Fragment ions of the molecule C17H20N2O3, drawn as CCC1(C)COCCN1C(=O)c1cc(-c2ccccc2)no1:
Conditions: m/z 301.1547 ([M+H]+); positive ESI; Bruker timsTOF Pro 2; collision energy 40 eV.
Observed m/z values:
[144.0449,100][C9H6NO+]  [116.0501,18][C8H6N+]  [77.0394,11][C6H5+]  [72.0453,7][C3H6NO+]  [171.0565,5][C10H7N2O+]  [89.0392,2]
Ion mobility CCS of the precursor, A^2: 173.6
